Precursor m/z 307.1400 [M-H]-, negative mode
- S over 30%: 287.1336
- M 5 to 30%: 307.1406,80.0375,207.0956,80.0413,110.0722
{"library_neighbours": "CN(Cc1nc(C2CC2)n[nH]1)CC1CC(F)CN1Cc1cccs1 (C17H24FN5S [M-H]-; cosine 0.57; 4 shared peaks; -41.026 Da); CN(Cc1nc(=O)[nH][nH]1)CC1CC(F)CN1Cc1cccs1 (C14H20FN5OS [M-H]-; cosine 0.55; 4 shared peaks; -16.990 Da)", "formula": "C15H21FN4S", "neutral_losses": "FH (hydrogen fluoride) to 287.1336", "smiles": "CN(Cc1ncc[nH]1)CC1CC(F)CN1Cc1cccs1", "instrument": "Bruker timsTOF Pro 2", "collision_energy": "stepped 20/40/60 eV", "ccs": "172.1"}
